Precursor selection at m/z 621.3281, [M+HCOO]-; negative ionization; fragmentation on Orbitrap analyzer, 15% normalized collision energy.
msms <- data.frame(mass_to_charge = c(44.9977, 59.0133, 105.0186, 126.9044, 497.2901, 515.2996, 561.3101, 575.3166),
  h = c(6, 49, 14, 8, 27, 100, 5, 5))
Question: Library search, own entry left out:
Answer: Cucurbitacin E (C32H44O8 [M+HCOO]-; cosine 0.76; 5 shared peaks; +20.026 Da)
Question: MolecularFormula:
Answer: C32H48O9
Question: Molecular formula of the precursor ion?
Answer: C33H49O11-
Question: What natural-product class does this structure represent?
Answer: Terpenoids > Steroids > Cardenolides
Question: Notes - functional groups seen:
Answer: ester; lactone; alcohol; methoxy; steroid-type tetracycle
Question: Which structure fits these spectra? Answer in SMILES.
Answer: COC1CC(OC2CCC3(C)C(CCC4C3CCC3(C)C(C5=CC(=O)OC5)C(OC(C)=O)CC43O)C2)OC(C)C1O
Question: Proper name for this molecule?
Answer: Oleandrin
Question: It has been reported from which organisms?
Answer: Nerium oleander, Plumeria obtusa
